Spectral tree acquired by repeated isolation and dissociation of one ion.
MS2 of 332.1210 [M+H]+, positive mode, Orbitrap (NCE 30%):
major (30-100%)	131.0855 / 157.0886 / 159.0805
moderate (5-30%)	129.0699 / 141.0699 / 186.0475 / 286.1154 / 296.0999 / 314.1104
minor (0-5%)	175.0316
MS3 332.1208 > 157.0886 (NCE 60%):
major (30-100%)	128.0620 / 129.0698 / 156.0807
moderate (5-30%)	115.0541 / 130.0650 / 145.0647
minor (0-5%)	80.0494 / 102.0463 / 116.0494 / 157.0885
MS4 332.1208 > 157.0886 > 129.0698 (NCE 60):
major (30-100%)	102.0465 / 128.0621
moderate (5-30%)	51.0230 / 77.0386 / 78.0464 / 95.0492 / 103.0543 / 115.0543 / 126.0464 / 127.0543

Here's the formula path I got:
C17H16F2N3O2+ -(C6H5F2N2O2)-> C11H11N+ -(CH2N)-> C10H9+
FORMULA: C17H15F2N3O2
SMILES: n1cnc(C(=O)N2CCC3(C2)OCc2ccccc23)cc1C(F)F
